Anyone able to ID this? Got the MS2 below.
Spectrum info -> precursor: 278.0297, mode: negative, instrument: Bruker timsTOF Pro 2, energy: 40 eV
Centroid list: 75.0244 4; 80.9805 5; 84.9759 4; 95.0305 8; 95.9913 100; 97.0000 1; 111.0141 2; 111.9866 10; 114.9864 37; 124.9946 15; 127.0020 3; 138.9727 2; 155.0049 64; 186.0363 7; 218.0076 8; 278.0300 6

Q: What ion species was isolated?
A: [M-H]-
Q: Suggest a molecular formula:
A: C13H10FNO3S
Q: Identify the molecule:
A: methyl 5-(3-fluorobenzamido)thiophene-3-carboxylate
Q: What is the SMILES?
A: COC(=O)c1csc(NC(=O)c2cccc(F)c2)c1
